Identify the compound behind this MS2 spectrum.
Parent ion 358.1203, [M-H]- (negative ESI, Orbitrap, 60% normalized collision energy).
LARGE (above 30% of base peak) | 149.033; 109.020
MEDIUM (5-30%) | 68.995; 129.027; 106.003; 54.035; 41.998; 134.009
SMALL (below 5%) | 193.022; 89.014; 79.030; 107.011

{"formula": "C16H20F3N3OS", "name": "Penthiopyrad", "smiles": "CC(C)CC(C)c1sccc1NC(=O)c1cn(C)nc1C(F)(F)F"}
